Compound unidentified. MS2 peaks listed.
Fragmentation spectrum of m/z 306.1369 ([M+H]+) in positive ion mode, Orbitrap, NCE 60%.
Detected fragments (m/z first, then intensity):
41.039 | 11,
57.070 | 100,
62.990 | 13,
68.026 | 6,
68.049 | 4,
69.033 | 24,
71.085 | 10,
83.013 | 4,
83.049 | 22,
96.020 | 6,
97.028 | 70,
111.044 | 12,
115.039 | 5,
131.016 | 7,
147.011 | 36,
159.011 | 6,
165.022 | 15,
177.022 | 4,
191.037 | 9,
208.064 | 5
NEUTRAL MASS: 305.1297
PRECURSOR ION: C13H24NO5S+
FRAGMENTS: 165.022 C5H9O4S+; 147.011 C5H7O3S+; 111.044 C6H7O2+; 97.028 C5H5O2+; 83.049 C5H7O+; 69.033 C4H5O+; 62.990 CH3OS+; 57.070 C4H9+
DIAGNOSTIC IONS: 57.070 = butyl cation
FORMULA: C13H23NO5S
RDBE: 3
GROUPS: ester, amide, sulfone, methoxy
SMILES: COC(=O)C1(CNC(=O)CC(C)(C)C)CC1S(C)(=O)=O
